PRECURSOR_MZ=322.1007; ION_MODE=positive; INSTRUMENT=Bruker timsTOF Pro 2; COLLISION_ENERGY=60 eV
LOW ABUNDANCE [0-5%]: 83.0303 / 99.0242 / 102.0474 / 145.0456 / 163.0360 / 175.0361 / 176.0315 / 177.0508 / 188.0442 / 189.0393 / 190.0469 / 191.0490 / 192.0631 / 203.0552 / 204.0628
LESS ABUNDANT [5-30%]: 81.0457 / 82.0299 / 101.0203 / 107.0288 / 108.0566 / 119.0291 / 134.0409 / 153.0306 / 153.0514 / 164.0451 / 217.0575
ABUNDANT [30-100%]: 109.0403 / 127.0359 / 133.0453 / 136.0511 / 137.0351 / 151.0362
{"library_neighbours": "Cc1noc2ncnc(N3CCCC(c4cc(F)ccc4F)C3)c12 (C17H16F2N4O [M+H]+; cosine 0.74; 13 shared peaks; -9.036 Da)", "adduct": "[M+H]+", "candidate_formulas": "C8H20ClN3O8 (-1.5 ppm), C15H13F2N3O3 (+2.9 ppm), C7H18ClF2N7OS (-5.0 ppm), C18H12FN3O2 (+6.4 ppm); 62 CHNOPSFCl formulas within 10 ppm", "formula": "C15H13F2N3O3", "precursor_ion": "C15H14F2N3O3+", "fragments": "151.0362 C9H5F2+, 137.0351 C6H5N2O2+, 136.0511 C6H6N3O+, 133.0453 C9H6F+, 127.0359 C7H5F2+", "smiles": "Cn1ncc(C(=O)O)c1C(=O)NC1CC1c1cccc(F)c1F"}
